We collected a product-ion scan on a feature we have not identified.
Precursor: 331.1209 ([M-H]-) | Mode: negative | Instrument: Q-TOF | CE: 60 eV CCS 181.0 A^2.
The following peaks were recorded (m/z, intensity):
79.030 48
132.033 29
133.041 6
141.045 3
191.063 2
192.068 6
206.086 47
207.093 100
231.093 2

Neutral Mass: 332.1273
Precursor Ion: C19H15N4O2-
Fragments: 207.093 C14H11N2-; 206.086 C14H10N2-; 79.030 C4H3N2-
Formula: C19H16N4O2
Rdbe: 14
Groups: amide; benzene ring
Name: N-[2-(4-methylbenzamido)phenyl]pyridazine-4-carboxamide
Smiles: Cc1ccc(C(=O)Nc2ccccc2NC(=O)c2ccnnc2)cc1
